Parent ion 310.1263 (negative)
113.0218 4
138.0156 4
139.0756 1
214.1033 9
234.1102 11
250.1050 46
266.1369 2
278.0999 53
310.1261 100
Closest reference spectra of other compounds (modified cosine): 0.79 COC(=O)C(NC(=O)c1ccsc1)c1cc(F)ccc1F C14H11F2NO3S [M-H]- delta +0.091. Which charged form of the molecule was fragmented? [M-H]-. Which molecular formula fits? C16H19F2NO3. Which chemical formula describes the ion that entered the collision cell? C16H18F2NO3-. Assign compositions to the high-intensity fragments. 278.0999 C15H14F2NO2-; 250.1050 C14H14F2NO-; 234.1102 C14H14F2N-; 214.1033 C14H13FN-; 138.0156 C7H2F2N-; 113.0218 C6H3F2-. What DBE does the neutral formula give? 7. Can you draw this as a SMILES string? COC(=O)C1(NC(=O)c2ccc(F)c(F)c2)CCC(C)CC1. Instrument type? Bruker timsTOF Pro 2. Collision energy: 20 eV. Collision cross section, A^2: 171.7.
